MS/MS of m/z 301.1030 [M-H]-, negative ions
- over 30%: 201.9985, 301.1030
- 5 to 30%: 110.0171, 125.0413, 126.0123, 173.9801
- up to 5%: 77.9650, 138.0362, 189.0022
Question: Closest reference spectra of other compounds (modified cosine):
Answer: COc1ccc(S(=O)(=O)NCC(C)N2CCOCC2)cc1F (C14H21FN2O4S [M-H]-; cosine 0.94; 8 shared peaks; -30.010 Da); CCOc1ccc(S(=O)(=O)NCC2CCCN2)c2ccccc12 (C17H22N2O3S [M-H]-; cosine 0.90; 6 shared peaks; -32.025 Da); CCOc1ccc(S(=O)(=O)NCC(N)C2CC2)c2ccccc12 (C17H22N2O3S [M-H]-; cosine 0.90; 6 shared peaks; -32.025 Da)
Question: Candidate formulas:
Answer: C13H19FN2O3S (+0.8 ppm), C16H15F5 (+2.9 ppm), C10H20F2N2O4S (-3.0 ppm), C9H18F3N4O2P (-5.5 ppm); 50 CHNOPSFCl formulas within 10 ppm
Question: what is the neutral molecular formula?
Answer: C13H19FN2O3S
Question: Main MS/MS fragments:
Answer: 201.9985 C7H5FNO3S-, 125.0413 C7H6FO-, 110.0171 C6H3FO-
Question: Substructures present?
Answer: methoxy, secondary amine, sulfonamide, benzene ring, piperidine, aryl fluoride
Question: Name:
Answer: 3-fluoro-4-methoxy-N-[(piperidin-2-yl)methyl]benzene-1-sulfonamide
Question: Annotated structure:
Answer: COc1ccc(S(=O)(=O)NCC2CCCCN2)cc1F
Question: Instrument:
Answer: Bruker timsTOF Pro 2
Question: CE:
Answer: stepped 20/40/60 eV
Question: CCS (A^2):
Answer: 172.0
